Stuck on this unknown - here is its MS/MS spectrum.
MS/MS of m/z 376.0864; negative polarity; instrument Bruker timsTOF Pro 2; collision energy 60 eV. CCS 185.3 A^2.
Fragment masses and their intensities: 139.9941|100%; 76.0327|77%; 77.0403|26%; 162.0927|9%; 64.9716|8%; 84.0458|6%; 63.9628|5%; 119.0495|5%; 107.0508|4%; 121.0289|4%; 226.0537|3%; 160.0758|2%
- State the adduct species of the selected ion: [M-H]-
- Suggest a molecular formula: C18H19NO6S
- Molecular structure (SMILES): COc1ccc(S(=O)(=O)N2CCOCC2c2ccccc2)cc1C(=O)O
